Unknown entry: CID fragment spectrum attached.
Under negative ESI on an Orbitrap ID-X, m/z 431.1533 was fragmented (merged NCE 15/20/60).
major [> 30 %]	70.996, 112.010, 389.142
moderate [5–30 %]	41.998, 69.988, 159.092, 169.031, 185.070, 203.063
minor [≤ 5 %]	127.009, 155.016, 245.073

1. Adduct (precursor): [M-H]-
2. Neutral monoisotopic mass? 432.1620
3. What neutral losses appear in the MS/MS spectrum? C2H2O (ketene) to 389.142
4. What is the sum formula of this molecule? C24H24N4O2S
5. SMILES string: CC(=O)N(Cc1ccccc1)c1nc(C)c(C(=O)NCCc2c[nH]c3ccccc23)s1
